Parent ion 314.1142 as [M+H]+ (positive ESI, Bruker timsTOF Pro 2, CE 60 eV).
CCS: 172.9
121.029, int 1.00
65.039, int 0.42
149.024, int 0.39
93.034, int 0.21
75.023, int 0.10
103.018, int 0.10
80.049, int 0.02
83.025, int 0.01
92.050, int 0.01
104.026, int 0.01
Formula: C16H15N3O4
Precursor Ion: C16H16N3O4+
Fragments: 149.024 C8H5O3+, 121.029 C7H5O2+, 65.039 C5H5+
Smiles: Cc1noc(C23CC(CN2C(=O)c2cccc(C(=O)O)c2)C3)n1
